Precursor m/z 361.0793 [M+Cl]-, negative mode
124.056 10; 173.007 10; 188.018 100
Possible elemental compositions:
C15H19FN2O3S (-0.4 ppm), C18H15F5 (+1.6 ppm), C8H19FN8OS2 (-2.5 ppm), C17H23ClO2S (-2.5 ppm), C10H14F4N6O2 (-4.7 ppm); 32 CHNOPSFCl formulas within 5 ppm
Anyone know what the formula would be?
C15H19FN2O3S
Annotation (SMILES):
c1cc(C(O)CCNS(=O)(=O)c2ccc(F)c(C)c2)n(C)c1
Instrument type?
Orbitrap ID-X
Collision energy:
60% (normalized)
